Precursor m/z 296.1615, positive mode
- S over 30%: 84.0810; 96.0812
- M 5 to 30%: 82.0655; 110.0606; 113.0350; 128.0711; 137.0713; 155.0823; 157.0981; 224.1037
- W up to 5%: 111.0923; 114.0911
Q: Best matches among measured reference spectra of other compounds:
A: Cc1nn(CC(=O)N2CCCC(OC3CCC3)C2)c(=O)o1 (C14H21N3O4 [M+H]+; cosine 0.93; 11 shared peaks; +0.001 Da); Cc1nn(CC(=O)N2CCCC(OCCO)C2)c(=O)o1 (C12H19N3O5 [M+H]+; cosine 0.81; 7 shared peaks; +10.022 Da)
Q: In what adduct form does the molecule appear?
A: [M+H]+
Q: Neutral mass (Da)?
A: 295.1532
Q: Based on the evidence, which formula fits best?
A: C14H21N3O4
Q: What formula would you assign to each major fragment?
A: 113.0350 C4H5N2O2+; 110.0606 C6H8NO+; 96.0812 C6H10N+; 84.0810 C5H10N+; 82.0655 C5H8N+
Q: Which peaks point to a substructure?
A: 84.0810 = tetrahydropyridinium (piperidine type)
Q: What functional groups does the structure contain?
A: amide, piperidine
Q: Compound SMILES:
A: Cc1nn(CC(=O)N2CCCC(OCC3CC3)C2)c(=O)o1
Q: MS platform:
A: Bruker timsTOF Pro 2
Q: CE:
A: 40 eV
